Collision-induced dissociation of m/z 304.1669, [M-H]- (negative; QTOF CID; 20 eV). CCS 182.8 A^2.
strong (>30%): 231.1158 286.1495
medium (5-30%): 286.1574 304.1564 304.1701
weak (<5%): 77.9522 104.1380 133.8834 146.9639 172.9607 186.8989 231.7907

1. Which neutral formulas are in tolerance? C16H23N3O3 (+0.8 ppm), C11H23F4N3O2 (+5.0 ppm), C14H22F3N3O (+8.8 ppm); 15 CHNOPSFCl formulas within 10 ppm
2. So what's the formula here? C16H23N3O3
3. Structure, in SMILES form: C(=O)(CC1(O)CCCN(C(=O)c2[nH]ccc2C2CC2)C1)NC
